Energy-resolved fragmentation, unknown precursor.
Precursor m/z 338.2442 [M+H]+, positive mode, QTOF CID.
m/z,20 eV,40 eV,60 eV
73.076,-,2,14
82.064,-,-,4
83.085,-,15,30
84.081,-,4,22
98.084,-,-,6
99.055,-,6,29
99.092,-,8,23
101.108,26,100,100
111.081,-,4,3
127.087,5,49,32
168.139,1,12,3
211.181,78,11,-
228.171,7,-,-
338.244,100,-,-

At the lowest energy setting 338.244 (C18H32N3O3+) is the base peak; at the highest, 101.108 (C5H13N2+) is.
Fragments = 211.181 C12H23N2O+, 168.139 C10H18NO+, 127.087 C6H11N2O+, 101.108 C5H13N2+, 99.092 C5H11N2+, 99.055 C4H7N2O+, 84.081 C5H10N+, 83.085 C6H11+
Formula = C18H31N3O3
Smiles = O=C(CC1CCCC1)N1CCCN(C(=O)NCC2CCCO2)CC1
